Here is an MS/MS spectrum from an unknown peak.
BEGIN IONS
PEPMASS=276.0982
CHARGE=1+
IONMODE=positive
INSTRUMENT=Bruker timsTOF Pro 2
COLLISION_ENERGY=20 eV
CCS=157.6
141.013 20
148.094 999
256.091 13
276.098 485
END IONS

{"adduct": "[M+H]+", "formula": "C11H15F2N3OS", "smiles": "CC1CN(CC(=O)Nc2nccs2)CCC1(F)F"}
